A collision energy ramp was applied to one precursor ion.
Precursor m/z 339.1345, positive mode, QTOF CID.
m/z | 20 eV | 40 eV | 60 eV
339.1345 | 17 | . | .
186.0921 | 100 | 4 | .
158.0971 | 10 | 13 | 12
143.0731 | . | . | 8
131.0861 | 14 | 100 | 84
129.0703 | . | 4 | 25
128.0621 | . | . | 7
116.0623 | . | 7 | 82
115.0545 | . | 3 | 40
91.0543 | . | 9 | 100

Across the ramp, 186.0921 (C12H12NO+) is the base peak at the low end and 91.0543 (C7H7+) at the high end.
What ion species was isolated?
[M+H]+
Write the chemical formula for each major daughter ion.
186.0921 C12H12NO+, 158.0971 C11H12N+, 91.0543 C7H7+
Assigned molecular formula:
C19H18N2O4
Propose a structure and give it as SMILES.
COC(=O)c1ccc(=O)n(Cc2coc(-c3ccc(C)cc3C)n2)c1
